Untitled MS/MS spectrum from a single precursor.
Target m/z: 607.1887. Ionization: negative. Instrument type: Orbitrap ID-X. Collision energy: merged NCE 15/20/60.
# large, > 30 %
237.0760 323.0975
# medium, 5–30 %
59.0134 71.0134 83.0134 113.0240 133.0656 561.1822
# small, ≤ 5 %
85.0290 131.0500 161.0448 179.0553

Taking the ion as [M+HCOO]-, the neutral mass is 607.1887 - 44.9982 = 562.1905 Da.
Searched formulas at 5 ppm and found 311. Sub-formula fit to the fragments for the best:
C17H34N6O13S +0.1 ppm, 100%
C34H27FN2O5 +0.2 ppm, 100%
C25H38O10S2 -0.3 ppm, 100%
C24H34O15 +1.3 ppm, 100%
Tie-break: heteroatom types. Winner C24H34O15 (+1.3 ppm, RDBE 8); runner-up C25H38O10S2 needs more element kinds.
Annotated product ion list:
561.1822 C24H33O15-, loss of formic acid from the adduct (CH2O2)
323.0975 C12H19O10-, loss of C13H16O7
237.0760 C12H13O5-, loss of C13H22O12
71.0134 C3H3O2-, loss of C22H32O15
59.0134 C2H3O2-, loss of C23H32O15; acetate or sugar cross-ring ion
Best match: Glomeratose A (C24H34O15), SMILES COc1cc(C=CC(=O)OC2C(O)C(CO)OC2(CO)OC2OC(CO)C(O)C(O)C2O)cc(OC)c1OC
Compound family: Phenylpropanoids and polyketides > Cinnamic acids and derivatives
Typical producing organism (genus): Polygala
